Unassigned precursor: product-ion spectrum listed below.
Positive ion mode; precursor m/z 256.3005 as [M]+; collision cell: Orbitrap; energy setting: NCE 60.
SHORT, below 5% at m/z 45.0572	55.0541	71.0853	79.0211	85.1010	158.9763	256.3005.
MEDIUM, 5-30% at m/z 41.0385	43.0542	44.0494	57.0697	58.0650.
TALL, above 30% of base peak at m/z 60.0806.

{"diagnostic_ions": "60.0806 = protonated trimethylamine, 58.0650 = dimethyliminium, 57.0697 = butyl cation", "formula": "C17H38N+", "class": "Quaternary ammonium salts", "groups": "quaternary ammonium; long alkyl chain", "smiles": "CCCCCCCCCCCCCC[N+](C)(C)C", "name": "Trimethyltetradecylammonium"}
